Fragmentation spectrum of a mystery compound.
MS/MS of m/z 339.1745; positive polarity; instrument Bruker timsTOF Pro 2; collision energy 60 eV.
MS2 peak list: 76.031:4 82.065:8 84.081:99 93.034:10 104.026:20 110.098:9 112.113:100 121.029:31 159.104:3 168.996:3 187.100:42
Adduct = [M+H]+
Neutral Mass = 338.1664
Precursor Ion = C17H27N2O3S+
Fragments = 187.100 C12H13NO+; 112.113 C7H14N+; 104.026 C7H4O+; 93.034 C6H5O+; 84.081 C5H10N+
Diagnostic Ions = 84.081 = tetrahydropyridinium (piperidine type)
Formula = C17H26N2O3S
Rdbe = 6
Groups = amide; tertiary amine; benzene ring; piperidine
Smiles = CCN1CCCC(NC(=O)c2ccc(S(=O)(=O)C(C)C)cc2)C1
Name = N-(1-ethylpiperidin-3-yl)-4-(propane-2-sulfonyl)benzamide
